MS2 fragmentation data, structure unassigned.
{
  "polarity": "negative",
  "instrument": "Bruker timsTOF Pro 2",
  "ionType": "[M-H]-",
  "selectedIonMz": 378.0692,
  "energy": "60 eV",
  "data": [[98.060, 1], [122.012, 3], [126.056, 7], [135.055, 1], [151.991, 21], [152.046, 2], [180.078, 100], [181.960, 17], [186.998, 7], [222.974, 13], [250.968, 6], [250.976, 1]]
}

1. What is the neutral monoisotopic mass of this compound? 379.0757
2. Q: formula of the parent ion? C17H17ClN3O3S-
3. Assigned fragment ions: 250.968 C10H4ClN2O2S-; 222.974 C9H4ClN2OS-; 186.998 C9H3N2OS-; 126.056 C6H8NO2-
4. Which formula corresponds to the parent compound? C17H18ClN3O3S
5. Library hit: N-[4-(3-chloro-4-methoxyphenyl)-1,3-thiazol-2-yl]-1-ethyl-5-oxopyrrolidine-3-carboxamide
6. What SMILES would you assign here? CCN1CC(C(=O)Nc2nc(-c3ccc(OC)c(Cl)c3)cs2)CC1=O
